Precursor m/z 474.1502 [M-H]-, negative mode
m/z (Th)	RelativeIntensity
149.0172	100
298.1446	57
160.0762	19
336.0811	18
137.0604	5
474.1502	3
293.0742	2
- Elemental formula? C26H25N3O4S
- Single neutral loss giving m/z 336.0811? C8H10O2
- Structure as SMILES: COc1ccc(C2C(C(=O)Nc3nc4ccccc4s3)=C(C)NC3=C2C(=O)CCC3)c(OC)c1
- Exam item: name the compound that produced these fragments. N-(1,3-BENZOTHIAZOL-2-YL)-4-(2,4-DIMETHOXYPHENYL)-2-METHYL-5-OXO-1,4,5,6,7,8-HEXAHYDROQUINOLINE-3-CARBOXAMIDE
- Instrument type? Orbitrap ID-X
- Energy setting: stepped or merged NCE 20/30/60
